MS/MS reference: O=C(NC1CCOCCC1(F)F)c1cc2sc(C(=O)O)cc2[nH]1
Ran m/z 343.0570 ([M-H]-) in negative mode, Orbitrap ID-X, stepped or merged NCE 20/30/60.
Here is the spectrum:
intense (30-100%): 122.0065 229.0435 259.0542 303.0442 323.0506 343.0568 | moderate (5-30%): 41.9981 147.0017 273.0335 | faint (0-5%): 110.0607 165.9963 186.0378 187.0329 241.0436 285.0334
